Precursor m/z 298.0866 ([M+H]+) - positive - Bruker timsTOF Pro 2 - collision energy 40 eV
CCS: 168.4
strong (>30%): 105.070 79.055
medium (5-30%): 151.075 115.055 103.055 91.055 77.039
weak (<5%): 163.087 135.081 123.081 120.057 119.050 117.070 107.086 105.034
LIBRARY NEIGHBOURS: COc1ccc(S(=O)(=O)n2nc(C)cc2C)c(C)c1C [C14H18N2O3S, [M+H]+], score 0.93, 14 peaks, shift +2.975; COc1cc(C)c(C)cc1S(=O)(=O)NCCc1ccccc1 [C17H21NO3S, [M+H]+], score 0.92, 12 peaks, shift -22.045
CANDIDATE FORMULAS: C10H9F2N7O2 (+2.5 ppm), C12H15N3O4S (+3.4 ppm), C14H13F2NO4 (-6.5 ppm), C18H10F3N (+9.4 ppm), C9H11N7O5 (-9.6 ppm); 44 CHNOPSFCl formulas within 10 ppm
FORMULA: C12H15N3O4S
SMILES: COc1c(C)cc(S(=O)(=O)Nc2nnc(C)o2)cc1C
NAME: 4-methoxy-3,5-dimethyl-N-(5-methyl-1,3,4-oxadiazol-2-yl)benzene-1-sulfonamide
